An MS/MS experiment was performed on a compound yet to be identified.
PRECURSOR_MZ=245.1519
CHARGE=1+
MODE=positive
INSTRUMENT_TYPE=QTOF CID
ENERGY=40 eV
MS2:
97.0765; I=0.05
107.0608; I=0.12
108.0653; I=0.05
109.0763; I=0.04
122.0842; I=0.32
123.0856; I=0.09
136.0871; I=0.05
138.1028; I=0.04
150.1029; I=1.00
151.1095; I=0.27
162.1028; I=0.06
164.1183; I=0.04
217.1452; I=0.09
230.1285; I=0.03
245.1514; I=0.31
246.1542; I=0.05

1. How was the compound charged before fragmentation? [M+H]+
2. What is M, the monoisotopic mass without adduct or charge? 244.1436
3. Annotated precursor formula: C12H17N6+
4. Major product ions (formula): 150.1029 C8H12N3+; 122.0842 C7H10N2+; 107.0608 C6H7N2+
5. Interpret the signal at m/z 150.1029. C8H12N3+
6. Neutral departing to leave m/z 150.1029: C4H5N3
7. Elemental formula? C12H16N6
8. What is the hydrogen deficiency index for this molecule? 8
9. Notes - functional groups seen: aniline nitrogen, pyrimidine
10. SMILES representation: CCc1cc(N2CCn3ncnc3C2)nc(C)n1
